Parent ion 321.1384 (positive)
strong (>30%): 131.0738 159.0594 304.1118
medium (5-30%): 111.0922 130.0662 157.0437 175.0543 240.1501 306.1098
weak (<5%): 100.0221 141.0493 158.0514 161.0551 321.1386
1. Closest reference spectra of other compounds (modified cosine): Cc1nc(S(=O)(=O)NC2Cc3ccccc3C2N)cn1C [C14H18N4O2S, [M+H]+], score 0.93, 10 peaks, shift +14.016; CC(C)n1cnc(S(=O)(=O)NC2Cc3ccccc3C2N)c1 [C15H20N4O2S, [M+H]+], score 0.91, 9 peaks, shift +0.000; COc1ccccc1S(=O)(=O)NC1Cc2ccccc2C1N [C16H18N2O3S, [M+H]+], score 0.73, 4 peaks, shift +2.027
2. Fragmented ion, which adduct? [M+H]+
3. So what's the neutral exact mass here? 320.1307
4. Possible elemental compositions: C15H20N4O2S (+1.3 ppm), C8H20F3N6O2P (-8.2 ppm), C11H22F2O8 (+8.9 ppm), C11H16N10S (+9.7 ppm); 49 CHNOPSFCl formulas within 10 ppm
5. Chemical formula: C15H20N4O2S
6. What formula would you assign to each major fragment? 304.1118 C15H18N3O2S+, 157.0437 C6H9N2OS+, 131.0738 C9H9N+
7. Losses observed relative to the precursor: H3N (ammonia) to 304.1118
8. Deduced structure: CCn1cc(S(=O)(=O)NC2Cc3ccccc3C2N)nc1C
9. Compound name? N-[(1R,2R)-1-amino-2,3-dihydro-1H-inden-2-yl]-1-ethyl-2-methyl-1H-imidazole-4-sulfonamide
10. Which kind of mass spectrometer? Bruker timsTOF Pro 2
11. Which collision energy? 20 eV
12. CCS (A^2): 174.6
